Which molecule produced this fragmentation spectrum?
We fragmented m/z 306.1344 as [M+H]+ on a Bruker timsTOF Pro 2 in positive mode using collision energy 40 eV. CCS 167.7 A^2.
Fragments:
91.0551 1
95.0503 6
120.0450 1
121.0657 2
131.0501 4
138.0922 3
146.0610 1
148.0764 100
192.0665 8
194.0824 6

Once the [M+H]+ adduct is accounted for, M = 306.1344 - 1.0073 = 305.1271 Da.
Got 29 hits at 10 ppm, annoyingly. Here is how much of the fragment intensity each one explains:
C16H19NO5 +2.6 ppm, 95%
C14H21F2NO2S +3.3 ppm, 91%
C10H20N5O4P +6.0 ppm, 90%
C9H16FN7O4 +7.7 ppm, 91%
C7H18F3N7OS +8.4 ppm, 94%
With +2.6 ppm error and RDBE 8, C16H19NO5 fits the fragments better than the alternatives.
Fragment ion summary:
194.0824 C10H12NO3+, loss of C6H8O2
192.0665 C10H10NO3+, loss of C6H10O2
148.0764 C9H10NO+, loss of C7H10O4
138.0922 C8H12NO+, loss of C8H8O4
131.0501 C9H7O+, loss of C7H13NO4
95.0503 C6H7O+, loss of C10H13NO4
Substructure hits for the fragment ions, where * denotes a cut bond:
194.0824 *N1CCOc2ccccc2C1C(=O)O
192.0665 *N1CCOc2ccccc2C1C(=O)O
148.0764 *C1c2ccccc2OCCN1*
95.0503 *C(=O)CC1(*)CCC1
Hence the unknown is O=C(O)C1c2ccccc2OCCN1C(=O)CC1(O)CCC1, corresponding to C16H19NO5.
